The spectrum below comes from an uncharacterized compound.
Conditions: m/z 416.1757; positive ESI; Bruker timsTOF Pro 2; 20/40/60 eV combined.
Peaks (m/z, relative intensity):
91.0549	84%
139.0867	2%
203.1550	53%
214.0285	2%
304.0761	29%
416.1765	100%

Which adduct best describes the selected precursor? [M+H]+
What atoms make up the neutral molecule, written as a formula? C20H25N5O3S
Structure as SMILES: CNS(=O)(=O)c1ccc(NC(=O)N2CC3CN(Cc4ccccc4)CC3C2)nc1
